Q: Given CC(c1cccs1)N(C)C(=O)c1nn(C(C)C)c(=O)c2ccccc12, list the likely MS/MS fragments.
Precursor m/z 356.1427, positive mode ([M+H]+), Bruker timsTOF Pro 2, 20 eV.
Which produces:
356.144 999 C19H22N3O2S+
314.096 93 C16H16N3O2S+
204.077 424 C10H10N3O2+
111.027 515 C6H7S+
CCS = 180.6
